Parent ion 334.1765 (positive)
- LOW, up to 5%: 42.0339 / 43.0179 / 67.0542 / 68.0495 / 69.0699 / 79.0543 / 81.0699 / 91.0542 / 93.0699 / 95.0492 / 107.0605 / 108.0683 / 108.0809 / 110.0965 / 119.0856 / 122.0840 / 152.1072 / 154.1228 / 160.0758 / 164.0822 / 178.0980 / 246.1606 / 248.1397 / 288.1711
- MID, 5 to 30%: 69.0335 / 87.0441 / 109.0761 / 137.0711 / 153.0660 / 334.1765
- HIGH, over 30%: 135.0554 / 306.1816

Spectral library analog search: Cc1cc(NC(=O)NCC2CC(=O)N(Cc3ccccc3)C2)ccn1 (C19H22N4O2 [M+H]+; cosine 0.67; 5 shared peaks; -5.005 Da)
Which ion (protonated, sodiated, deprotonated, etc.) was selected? [M+H]+
Formula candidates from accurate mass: C17H23N3O4 (+1.1 ppm), C12H26F3N3O2S (-1.7 ppm), C10H20F5N7 (-2.4 ppm), C11H24N7O3P (+4.2 ppm); 17 CHNOPSFCl formulas within 5 ppm
Which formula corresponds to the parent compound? C17H23N3O4
What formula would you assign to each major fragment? 306.1816 C16H24N3O3+; 137.0711 C7H9N2O+; 135.0554 C7H7N2O+; 109.0761 C6H9N2+; 91.0542 C7H7+; 87.0441 C4H7O2+; 69.0335 C4H5O+; 68.0495 C4H6N+
Neutral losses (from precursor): CO (carbon monoxide) to 306.1816
Please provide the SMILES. O=C(O)C1CCC(C2CCN(C(=O)c3cnc4n3CCC4)CC2)O1
Which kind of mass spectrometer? Orbitrap ID-X
Energy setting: 60% (normalized)
